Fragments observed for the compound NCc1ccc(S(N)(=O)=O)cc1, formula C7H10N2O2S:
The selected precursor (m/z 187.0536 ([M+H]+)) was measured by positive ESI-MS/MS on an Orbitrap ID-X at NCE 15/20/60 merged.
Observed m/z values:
strong (>30%): 106.0649 [C7H8N+] 170.0271 [C7H8NO2S+]
medium (5-30%): 63.9849 [H2NOS+] 79.0539 [C6H7+] 95.0489 107.0489 187.0538 [C7H11N2O2S+]
weak (<5%): 46.9949 62.0183 62.9897 77.0383 [C6H5+] 78.0131 79.0210 105.0444
